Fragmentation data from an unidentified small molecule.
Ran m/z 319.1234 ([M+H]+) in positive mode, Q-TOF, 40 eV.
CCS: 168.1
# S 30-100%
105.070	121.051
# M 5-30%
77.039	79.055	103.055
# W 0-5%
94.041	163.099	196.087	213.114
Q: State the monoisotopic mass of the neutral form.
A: 318.1150
Q: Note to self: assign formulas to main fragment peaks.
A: 105.070 C8H9+, 79.055 C6H7+, 77.039 C6H5+
Q: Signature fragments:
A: 77.039 = phenyl
Q: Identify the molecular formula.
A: C15H18N4O2S
Q: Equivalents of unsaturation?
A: 9
Q: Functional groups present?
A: nitrile, sulfonamide, benzene ring, pyrazole
Q: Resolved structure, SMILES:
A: Cc1cccc(CS(=O)(=O)Nc2nn(C(C)C)cc2C#N)c1
